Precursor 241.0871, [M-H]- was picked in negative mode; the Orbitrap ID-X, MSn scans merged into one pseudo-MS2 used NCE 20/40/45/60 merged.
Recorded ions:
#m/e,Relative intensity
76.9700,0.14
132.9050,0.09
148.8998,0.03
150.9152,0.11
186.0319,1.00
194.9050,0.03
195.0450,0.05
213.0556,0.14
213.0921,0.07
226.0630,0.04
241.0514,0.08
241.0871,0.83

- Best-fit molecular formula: C15H14O3
- Which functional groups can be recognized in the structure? ketone; benzene ring; prenyl
- Enter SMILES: CC(C)=CCC1=C(O)c2ccccc2C(=O)C1=O
- Can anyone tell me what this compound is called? lapachol
